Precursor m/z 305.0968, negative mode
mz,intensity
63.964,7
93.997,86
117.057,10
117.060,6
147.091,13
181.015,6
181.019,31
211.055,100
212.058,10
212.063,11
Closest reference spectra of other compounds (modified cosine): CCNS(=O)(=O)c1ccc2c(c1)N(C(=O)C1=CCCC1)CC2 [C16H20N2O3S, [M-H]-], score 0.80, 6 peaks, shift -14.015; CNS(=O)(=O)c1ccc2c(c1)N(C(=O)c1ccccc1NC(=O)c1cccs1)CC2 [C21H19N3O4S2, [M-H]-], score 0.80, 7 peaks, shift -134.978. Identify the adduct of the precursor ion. [M-H]-. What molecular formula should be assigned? C15H18N2O3S. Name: 1-(cyclopent-1-ene-1-carbonyl)-N-methyl-2,3-dihydro-1H-indole-6-sulfonamide. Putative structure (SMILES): CNS(=O)(=O)c1ccc2c(c1)N(C(=O)C1=CCCC1)CC2. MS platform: Bruker timsTOF Pro 2. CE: 40 eV. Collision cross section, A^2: 172.0.
